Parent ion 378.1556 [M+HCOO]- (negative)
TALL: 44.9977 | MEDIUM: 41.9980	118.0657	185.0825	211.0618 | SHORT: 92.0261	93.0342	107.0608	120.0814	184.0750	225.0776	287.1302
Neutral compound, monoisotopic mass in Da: 333.1590. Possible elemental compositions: C11H23N7O3S (-2.7 ppm), C19H24FNOS (+3.4 ppm), C19H19N5O (-4.7 ppm); 20 CHNOPSFCl formulas within 5 ppm. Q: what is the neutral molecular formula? C19H19N5O. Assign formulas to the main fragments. 211.0618 C11H7N4O-, 185.0825 C10H9N4-, 184.0750 C10H8N4-, 118.0657 C8H8N-, 41.9980 CNO-. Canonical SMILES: c1ncc(C)cc1CCC(=O)Nc1ccc(Nc2ncccn2)cc1. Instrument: Orbitrap ID-X. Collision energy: NCE 60%.
